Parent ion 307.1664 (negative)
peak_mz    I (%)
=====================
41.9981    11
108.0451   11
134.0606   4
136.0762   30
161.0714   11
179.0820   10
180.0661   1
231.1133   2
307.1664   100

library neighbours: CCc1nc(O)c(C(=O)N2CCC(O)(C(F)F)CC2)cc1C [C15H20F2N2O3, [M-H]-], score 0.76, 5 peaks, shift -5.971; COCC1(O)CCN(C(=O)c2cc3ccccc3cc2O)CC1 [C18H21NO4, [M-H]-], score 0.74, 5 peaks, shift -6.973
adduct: [M-H]-
neutral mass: 308.1736
candidate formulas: C16H24N2O4 (+0.2 ppm), C14H26F2N2OS (+0.9 ppm), C13H25FN2O5 (-3.5 ppm), C17H20N6 (-4.1 ppm); 11 CHNOPSFCl formulas within 5 ppm
formula: C16H24N2O4
precursor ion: C16H23N2O4-
fragments: 179.0820 C9H11N2O2-; 161.0714 C9H9N2O-; 136.0762 C8H10NO-; 134.0606 C8H8NO-; 108.0451 C6H6NO-; 41.9981 CNO-
smiles: CCc1[nH]c(=O)c(C(=O)NC2(CCO)CCOCC2)cc1C
instrument: Orbitrap ID-X
collision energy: NCE 20/45/60 merged
